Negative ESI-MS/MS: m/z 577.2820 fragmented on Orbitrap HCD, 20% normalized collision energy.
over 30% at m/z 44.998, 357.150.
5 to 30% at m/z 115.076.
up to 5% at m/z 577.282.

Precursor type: [M+HCOO]-. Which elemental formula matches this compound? C30H41FO7. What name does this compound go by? Triamcinolone hexacetonide. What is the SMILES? CC(C)(C)CC(=O)OCC(=O)C12OC(C)(C)OC1CC1C3CCC4=CC(=O)C=CC4(C)C3(F)C(O)CC12C.
